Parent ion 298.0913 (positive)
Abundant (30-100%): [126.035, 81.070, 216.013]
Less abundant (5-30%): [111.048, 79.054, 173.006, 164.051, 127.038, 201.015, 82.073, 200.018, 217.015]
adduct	[M+H]+
formula	C14H16FNO3S
precursor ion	C14H17FNO3S+
fragments	216.013 C8H7FNO3S+, 81.070 C6H9+, 79.054 C6H7+
smiles	CS(=O)(=O)c1ccc(NC(=O)C2CC=CCC2)cc1F
instrument	Bruker timsTOF Pro 2
collision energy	40 eV
ccs	172.6
